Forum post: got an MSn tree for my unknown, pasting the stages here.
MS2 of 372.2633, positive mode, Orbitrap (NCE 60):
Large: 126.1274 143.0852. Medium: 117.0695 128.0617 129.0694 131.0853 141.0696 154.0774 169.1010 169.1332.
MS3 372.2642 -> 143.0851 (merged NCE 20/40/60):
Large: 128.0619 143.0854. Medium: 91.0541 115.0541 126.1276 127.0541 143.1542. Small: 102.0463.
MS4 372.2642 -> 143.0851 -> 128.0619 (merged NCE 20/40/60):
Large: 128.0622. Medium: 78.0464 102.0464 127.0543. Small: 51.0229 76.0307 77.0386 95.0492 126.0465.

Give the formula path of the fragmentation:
C22H34N3O2+ -(C11H23N3O2)-> C11H11+ -(CH3)-> C10H8+
{"adduct": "[M+H]+", "formula": "C22H33N3O2", "smiles": "CC(CN1CCCCC1)NC(=O)NC1c2ccccc2CC12CCOCC2", "name": "3-{1,3-dihydrospiro[indene-2,4'-oxan]-3-yl}-1-[1-(piperidin-1-yl)propan-2-yl]urea"}
